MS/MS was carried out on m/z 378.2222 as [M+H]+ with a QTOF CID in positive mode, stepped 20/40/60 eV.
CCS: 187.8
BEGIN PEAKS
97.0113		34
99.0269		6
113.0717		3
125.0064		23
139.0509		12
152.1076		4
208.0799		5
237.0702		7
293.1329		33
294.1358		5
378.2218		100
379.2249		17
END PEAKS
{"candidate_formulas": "C15H26F3N7O (-0.4 ppm), C20H31N3O2S (+3.2 ppm), C19H33ClFNO3 (+4.3 ppm), C17H27N7O3 (-6.9 ppm); 41 CHNOPSFCl formulas within 10 ppm", "formula": "C20H31N3O2S", "fragments": "293.1329 C15H21N2O2S+, 139.0509 C6H7N2O2+, 125.0064 C6H5OS+, 99.0269 C5H7S+, 97.0113 C5H5S+", "neutral_losses": "C5H11N (piperidine) to 293.1329", "rdbe": "7", "groups": "amide, lactam, tertiary amine, piperidine, thiophene", "smiles": "C1CCCN(Cc2ccc(C(=O)NC3CCC(=O)NC3C(C)(C)C)s2)C1"}
